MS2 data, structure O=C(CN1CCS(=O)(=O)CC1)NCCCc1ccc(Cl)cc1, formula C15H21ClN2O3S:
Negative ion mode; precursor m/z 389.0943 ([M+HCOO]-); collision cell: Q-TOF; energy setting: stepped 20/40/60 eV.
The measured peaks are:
225.0796 294
237.0793 29
251.0952 200
279.1262 152
343.0886 999
Ion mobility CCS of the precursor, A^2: 202.8
